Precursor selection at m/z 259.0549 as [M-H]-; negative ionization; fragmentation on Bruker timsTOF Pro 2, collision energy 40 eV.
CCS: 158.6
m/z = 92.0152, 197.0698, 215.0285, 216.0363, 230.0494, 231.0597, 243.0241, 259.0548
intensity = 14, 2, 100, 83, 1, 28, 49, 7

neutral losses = CO (carbon monoxide) to 231.0597
formula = C13H12N2O2S
name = 5-ethyl-2-(furan-3-yl)-6-methyl-3H,4H-thieno[2,3-d]pyrimidin-4-one
smiles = CCc1c(C)sc2nc(-c3ccoc3)[nH]c(=O)c12
